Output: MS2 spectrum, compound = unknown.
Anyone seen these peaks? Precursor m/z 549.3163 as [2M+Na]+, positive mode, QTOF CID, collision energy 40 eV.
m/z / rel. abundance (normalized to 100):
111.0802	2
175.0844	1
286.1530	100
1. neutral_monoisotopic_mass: 263.1634
2. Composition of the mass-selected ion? C28H42N6NaO4+
3. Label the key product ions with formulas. 286.1530 C14H21N3NaO2+
4. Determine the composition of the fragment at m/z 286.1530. C14H21N3NaO2+
5. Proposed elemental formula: C14H21N3O2
6. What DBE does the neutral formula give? 6
7. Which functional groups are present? amide
8. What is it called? N-[(5-cyclopropyl-1,2,4-oxadiazol-3-yl)methyl]-N-methyl-1-propylcyclopropane-1-carboxamide
9. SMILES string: C1CC1c1nc(CN(C)C(=O)C2(CCC)CC2)no1
